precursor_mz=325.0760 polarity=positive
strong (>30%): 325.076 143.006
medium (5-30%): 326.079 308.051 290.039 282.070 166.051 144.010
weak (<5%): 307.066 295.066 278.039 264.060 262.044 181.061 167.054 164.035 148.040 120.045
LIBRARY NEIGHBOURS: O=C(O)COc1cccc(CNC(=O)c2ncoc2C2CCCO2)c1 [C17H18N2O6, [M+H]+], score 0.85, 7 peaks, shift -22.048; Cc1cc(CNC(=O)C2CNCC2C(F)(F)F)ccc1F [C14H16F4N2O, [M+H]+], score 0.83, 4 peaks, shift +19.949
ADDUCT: [M+H]+
FORMULA: C15H14ClFN2O3
SMILES: O=C(NCc1ccc(F)c(Cl)c1)c1ncoc1C1CCCO1
INSTRUMENT: Bruker timsTOF Pro 2
COLLISION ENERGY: 20 eV
CCS: 173.6
